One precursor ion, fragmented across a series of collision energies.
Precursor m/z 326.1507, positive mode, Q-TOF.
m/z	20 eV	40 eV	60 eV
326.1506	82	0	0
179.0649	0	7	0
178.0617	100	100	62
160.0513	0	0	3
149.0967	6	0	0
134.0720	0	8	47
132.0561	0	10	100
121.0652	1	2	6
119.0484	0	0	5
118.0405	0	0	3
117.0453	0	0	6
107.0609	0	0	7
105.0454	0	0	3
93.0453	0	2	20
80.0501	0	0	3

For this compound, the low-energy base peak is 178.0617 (C8H8N3O2+) and the high-energy base peak is 132.0561 (C7H6N3+).
Question: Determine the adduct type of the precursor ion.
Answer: [M+H]+
Question: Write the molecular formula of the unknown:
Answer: C18H19N3O3
Question: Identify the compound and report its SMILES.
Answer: COc1ccc(C(C)COC(=O)c2cnc3c(c2)ncn3C)cc1
Question: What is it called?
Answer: 2-(4-methoxyphenyl)propyl 3-methyl-3H-imidazo[4,5-b]pyridine-6-carboxylate
